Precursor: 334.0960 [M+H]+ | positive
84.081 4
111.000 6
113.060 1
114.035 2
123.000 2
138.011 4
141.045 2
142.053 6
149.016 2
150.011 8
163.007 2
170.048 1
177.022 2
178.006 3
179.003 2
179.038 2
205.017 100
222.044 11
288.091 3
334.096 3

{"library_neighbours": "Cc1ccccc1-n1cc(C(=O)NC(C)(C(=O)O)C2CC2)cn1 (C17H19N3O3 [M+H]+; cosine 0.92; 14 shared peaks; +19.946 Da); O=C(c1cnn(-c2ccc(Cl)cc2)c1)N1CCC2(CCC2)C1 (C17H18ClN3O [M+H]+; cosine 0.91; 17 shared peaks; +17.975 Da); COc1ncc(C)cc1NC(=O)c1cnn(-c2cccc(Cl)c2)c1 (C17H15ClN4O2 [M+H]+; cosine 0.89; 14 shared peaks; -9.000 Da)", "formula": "C16H16ClN3O3", "fragments": "222.044 C10H9ClN3O+, 205.017 C10H6ClN2O+, 142.053 C9H6N2+, 111.000 C6H4Cl+, 84.081 C5H10N+", "smiles": "CC(NC(=O)c1cnn(-c2cccc(Cl)c2)c1)(C(=O)O)C1CC1", "instrument": "Bruker timsTOF Pro 2", "collision_energy": "stepped 20/40/60 eV", "ccs": "181.6"}
